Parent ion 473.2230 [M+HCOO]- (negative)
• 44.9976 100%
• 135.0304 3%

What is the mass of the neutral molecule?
428.2246
What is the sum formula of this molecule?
C23H32N4O2S
What's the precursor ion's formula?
C24H33N4O4S-
What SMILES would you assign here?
COCCCNC(=O)C1CCN(c2ccc(Sc3ccc(C(C)C)cc3)nn2)CC1
Identify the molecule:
N-(3-METHOXYPROPYL)-1-(6-{[4-(PROPAN-2-YL)PHENYL]SULFANYL}PYRIDAZIN-3-YL)PIPERIDINE-4-CARBOXAMIDE
Which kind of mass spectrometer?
Orbitrap ID-X
Which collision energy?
NCE 15
